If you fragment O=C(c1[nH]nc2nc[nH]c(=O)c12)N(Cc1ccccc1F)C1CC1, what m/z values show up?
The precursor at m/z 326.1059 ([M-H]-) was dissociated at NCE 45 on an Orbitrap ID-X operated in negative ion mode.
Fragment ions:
large [30-100%]	135.031, 133.004, 105.009
medium [5-30%]	306.099, 265.060, 251.057, 134.023, 89.998
